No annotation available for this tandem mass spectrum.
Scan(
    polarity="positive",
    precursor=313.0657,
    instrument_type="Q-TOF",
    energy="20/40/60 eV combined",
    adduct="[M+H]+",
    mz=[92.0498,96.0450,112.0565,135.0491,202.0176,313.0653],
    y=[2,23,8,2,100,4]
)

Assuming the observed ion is [M+H]+, M is 313.0657 - 1.0073 = 312.0584 Da.
Elemental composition C13H13FN2O4S (+1.3 ppm, RDBE 8), picked from 77 formulas within 10 ppm.
Product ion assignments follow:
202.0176 C7H8NO4S+, loss of C6H6FN
112.0565 C6H7FN+, loss of C7H7NO4S
Fragment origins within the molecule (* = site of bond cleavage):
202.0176 *C(=O)CS(=O)(=O)Cc1cc(C)on1
112.0565 *Nc1ccccc1F
Annotation: C(C(=O)Nc1ccccc1F)S(=O)(=O)Cc1cc(C)on1, C13H13FN2O4S
